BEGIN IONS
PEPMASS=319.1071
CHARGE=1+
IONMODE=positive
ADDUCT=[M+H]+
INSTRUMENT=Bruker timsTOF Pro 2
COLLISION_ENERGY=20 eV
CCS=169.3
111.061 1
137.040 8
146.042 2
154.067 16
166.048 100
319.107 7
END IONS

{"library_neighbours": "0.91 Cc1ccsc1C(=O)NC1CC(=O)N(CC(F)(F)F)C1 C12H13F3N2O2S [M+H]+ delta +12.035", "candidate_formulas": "C14H14F4N2O2 (+2.1 ppm), C13H25Cl2FOS (+3.5 ppm), C19H17ClF2 (+3.6 ppm); 68 CHNOPSFCl formulas within 10 ppm", "formula": "C14H14F4N2O2", "fragments": "166.048 C6H7F3NO+", "groups": "amide; lactam; benzene ring; trifluoromethyl; aryl fluoride", "smiles": "Cc1ccc(F)cc1C(=O)NC1CC(=O)N(CC(F)(F)F)C1"}
